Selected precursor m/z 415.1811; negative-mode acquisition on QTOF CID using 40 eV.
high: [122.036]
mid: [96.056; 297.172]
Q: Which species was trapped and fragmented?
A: [M-H]-
Q: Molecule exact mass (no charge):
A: 416.1882
Q: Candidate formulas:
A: C21H28N4O3S (+0.4 ppm), C20H33Cl2F3O (+5.6 ppm), C15H34FN4O2PS2 (+9.4 ppm); 130 CHNOPSFCl formulas within 10 ppm
Q: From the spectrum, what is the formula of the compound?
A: C21H28N4O3S
Q: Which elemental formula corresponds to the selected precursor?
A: C21H27N4O3S-
Q: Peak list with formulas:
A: 297.172 C17H21N4O-, 122.036 C5H4N3O-, 96.056 C4H6N3-
Q: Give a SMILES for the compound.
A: c1(C2CCN(C(=O)Nc3cc(C)nn3C3CCS(=O)(=O)C3)C2)cc(C)cc(C)c1
